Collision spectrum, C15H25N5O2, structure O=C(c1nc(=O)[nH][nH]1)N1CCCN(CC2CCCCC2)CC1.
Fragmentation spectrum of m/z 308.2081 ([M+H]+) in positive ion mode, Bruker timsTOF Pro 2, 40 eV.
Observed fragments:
69.0706[0.050][C5H9+] 72.0809[0.032][C4H10N+] 84.0812[0.074][C5H10N+] 97.1015[0.197][C7H13+] 99.0922[0.051][C5H11N2+] 101.1071[0.031][C5H13N2+] 112.0144[0.455][C3H2N3O2+] 127.0871[0.110][C6H11N2O+] 141.0412[0.773][C4H5N4O2+] 152.1433[0.166][C10H18N+] 154.1598[0.036][C10H20N+] 155.0568[0.234][C5H7N4O2+] 167.0570[0.185][C6H7N4O2+] 169.0726[1.000][C6H9N4O2+] 194.1042[0.058][C8H12N5O+] 195.0881[0.211][C8H11N4O2+] 197.1039[0.077][C8H13N4O2+] 212.1145[0.390][C8H14N5O2+] 265.1668[0.077][C13H21N4O2+] 308.2086[0.214][C15H26N5O2+]
